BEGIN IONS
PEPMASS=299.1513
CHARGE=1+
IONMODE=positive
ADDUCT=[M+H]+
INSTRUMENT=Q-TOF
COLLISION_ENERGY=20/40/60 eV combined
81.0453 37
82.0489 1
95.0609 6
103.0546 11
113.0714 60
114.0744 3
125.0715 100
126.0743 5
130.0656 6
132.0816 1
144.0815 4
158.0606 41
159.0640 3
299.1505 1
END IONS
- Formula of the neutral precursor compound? C16H18N4O2
- Which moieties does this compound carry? amide, alcohol, benzene ring, indole, pyrazole
- Name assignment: N-{[1-(2-hydroxyethyl)-1H-pyrazol-4-yl]methyl}-6-methyl-1H-indole-2-carboxamide
- Enter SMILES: [nH]1c(C(=O)NCc2cnn(CCO)c2)cc2ccc(C)cc12
